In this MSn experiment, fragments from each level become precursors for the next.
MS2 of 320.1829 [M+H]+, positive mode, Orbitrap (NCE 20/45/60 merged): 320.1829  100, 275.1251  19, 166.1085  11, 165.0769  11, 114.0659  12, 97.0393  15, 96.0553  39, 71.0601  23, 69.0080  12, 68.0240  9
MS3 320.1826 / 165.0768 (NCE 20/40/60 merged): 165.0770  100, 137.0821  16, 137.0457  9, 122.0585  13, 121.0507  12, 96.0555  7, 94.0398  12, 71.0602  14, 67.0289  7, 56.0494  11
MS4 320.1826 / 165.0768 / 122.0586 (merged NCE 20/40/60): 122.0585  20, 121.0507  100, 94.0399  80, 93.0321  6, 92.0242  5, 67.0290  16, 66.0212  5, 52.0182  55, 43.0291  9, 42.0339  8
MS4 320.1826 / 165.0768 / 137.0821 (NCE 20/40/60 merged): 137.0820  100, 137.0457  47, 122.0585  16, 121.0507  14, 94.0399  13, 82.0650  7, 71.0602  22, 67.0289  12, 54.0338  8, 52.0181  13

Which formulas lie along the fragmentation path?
C14H22N7O2+, minus C7H13N3O gives C7H9N4O+, minus C2H3O gives C5H6N4+
C14H22N7O2+, minus C7H13N3O gives C7H9N4O+, minus CO gives C6H9N4+
Formula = C14H21N7O2
Smiles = n1nc(Oc2nc(NCC)nc(N(C)C)n2)ccc1OCCC
